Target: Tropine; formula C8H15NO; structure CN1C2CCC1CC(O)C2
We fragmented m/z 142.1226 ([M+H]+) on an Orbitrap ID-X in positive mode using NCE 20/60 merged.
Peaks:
STRONG (> 30 %) at m/z 142.123 [C8H16NO+].
MEDIUM (5–30 %) at m/z 58.065 [C3H8N+] 67.054 [C5H7+] 93.070 [C7H9+] 98.096 [C6H12N+].
WEAK (≤ 5 %) at m/z 42.034 [C2H4N+] 55.054 [C4H7+] 57.057 [C3H7N+] 91.054 [C7H7+] 95.049 [C6H7O+].
